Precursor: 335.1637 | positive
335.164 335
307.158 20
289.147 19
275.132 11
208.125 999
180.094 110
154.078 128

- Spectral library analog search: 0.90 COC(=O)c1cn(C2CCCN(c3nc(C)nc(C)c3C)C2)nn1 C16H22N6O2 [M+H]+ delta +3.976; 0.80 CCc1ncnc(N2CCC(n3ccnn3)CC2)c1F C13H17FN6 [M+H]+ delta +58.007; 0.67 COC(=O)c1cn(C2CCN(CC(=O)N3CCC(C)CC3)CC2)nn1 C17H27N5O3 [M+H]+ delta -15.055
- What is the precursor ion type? [M+H]+
- Anyone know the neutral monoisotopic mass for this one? 334.1554
- Formula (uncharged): C15H19FN6O2
- Functional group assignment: ester, methoxy, piperidine, pyrimidine, aryl fluoride
- Proposed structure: CCc1ncnc(N2CCCC(n3cc(C(=O)OC)nn3)C2)c1F
- Instrument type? Bruker timsTOF Pro 2
- CE: 20 eV
- Collision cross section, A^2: 171.9
